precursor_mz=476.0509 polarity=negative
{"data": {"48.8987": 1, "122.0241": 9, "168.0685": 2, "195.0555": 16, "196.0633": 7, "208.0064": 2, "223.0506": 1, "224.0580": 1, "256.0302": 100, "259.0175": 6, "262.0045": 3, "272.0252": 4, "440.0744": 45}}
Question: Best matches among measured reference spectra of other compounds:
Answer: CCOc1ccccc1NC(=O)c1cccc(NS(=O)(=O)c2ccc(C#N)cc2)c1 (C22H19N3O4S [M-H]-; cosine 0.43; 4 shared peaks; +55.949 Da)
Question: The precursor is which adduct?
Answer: [M+Cl]-
Question: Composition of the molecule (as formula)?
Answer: C21H19N3O4S2
Question: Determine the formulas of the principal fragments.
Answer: 440.0744 C21H18N3O4S2-
Question: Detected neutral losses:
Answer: ClH (hydrogen chloride) to 440.0744
Question: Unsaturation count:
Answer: 14
Question: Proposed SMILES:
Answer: Cc1ccc(C)c(NS(=O)(=O)c2ccc(NC3=NS(=O)(=O)c4ccccc43)cc2)c1
Question: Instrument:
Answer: Orbitrap ID-X
Question: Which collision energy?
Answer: stepped or merged NCE 15/20/60
